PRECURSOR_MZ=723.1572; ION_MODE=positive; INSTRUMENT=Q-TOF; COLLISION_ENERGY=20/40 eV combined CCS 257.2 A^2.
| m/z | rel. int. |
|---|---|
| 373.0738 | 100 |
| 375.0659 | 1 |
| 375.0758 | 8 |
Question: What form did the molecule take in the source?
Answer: [2M+Na]+
Question: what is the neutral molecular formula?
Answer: C18H14N4O2S
